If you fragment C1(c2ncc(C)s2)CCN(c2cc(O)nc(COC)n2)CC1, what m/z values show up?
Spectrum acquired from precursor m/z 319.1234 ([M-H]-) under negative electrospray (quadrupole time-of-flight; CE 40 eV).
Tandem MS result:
109.0401 7 C5H5N2O-
150.0670 11 C7H8N3O-
154.0645 7
178.0623 7 C8H8N3O2-
180.0781 39 C8H10N3O2-
289.1158 7
319.1245 100 C15H19N4O2S-
Ion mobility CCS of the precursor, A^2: 186.1
